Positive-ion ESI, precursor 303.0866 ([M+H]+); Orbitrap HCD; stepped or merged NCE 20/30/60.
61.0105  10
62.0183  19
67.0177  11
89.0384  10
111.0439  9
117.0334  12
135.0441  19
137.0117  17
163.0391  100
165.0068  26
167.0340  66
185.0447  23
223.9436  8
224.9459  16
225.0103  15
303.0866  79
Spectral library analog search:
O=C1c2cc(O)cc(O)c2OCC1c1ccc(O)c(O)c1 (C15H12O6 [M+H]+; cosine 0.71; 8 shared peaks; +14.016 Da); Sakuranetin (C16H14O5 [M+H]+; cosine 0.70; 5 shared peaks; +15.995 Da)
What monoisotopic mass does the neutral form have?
302.0790
Formula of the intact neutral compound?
C16H14O6
Which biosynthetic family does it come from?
Shikimates and Phenylpropanoids; Flavonoids
What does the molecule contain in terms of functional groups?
ketone, phenol, methoxy, benzene ring
Compound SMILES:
COc1cc(O)c2c(c1)OC(c1cc(O)cc(O)c1)CC2=O
What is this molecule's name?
Blumeatin
Isolated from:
Vitex agnus-castus, Dodonaea viscosa
